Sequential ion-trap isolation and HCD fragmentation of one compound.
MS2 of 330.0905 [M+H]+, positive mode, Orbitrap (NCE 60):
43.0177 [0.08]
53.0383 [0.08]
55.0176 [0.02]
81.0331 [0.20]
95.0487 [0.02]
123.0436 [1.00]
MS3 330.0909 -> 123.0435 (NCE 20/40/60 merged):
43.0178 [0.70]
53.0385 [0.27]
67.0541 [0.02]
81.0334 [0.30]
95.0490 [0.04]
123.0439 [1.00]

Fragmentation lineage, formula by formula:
C16H16N3O3S+ -(C9H9N3OS)-> C7H7O2+
Formula: C16H15N3O3S
Smiles: Cc1cc(C(=O)N2CC(c3nc(-c4ccsc4)no3)C2)c(C)o1
